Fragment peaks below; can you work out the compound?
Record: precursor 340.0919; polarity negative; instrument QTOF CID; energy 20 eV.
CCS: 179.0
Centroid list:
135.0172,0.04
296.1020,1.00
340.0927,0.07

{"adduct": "[M-H]-", "formula": "C15H14F3N3O3", "smiles": "CC(C(=O)Nc1cccc(CC(=O)O)c1)n1ccc(C(F)(F)F)n1"}
